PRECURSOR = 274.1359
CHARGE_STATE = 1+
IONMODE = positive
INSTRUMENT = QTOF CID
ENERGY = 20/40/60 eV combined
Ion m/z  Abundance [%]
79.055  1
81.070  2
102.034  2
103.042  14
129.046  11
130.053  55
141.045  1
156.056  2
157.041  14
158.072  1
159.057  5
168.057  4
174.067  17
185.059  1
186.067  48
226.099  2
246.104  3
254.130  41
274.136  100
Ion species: [M+H]+
Which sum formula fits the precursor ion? C15H17FN3O+
Note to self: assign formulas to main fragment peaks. 254.130 C15H16N3O+, 186.067 C10H8N3O+, 174.067 C9H8N3O+, 159.057 C9H7N2O+, 157.041 C9H5N2O+
So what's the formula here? C15H16FN3O
Rings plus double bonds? 9
Which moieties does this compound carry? amide, pyridine
In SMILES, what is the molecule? O=C(NCCC1(F)CCC1)c1ccnc2ccncc12
